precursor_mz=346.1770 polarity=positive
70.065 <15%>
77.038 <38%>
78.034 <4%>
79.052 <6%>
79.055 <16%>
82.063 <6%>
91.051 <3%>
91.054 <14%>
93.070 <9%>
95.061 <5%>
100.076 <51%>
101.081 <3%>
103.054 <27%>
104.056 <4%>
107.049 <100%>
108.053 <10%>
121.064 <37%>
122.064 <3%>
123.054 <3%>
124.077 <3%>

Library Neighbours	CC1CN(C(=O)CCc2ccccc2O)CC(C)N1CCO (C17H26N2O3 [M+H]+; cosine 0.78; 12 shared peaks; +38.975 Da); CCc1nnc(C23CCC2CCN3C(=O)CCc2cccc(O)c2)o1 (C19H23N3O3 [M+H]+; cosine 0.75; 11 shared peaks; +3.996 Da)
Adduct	[M+H]+
Formula	C18H23N3O4
Fragments	121.064 C8H9O+, 107.049 C7H7O+, 103.054 C8H7+, 100.076 C5H10NO+, 77.038 C6H5+
Diagnostic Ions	91.054 = benzyl/tropylium; 77.038 = phenyl
Smiles	CCc1noc(C2(NC(=O)CCc3ccccc3O)CCOCC2)n1
Instrument	Bruker timsTOF Pro 2
Collision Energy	60 eV
Ccs	175.7
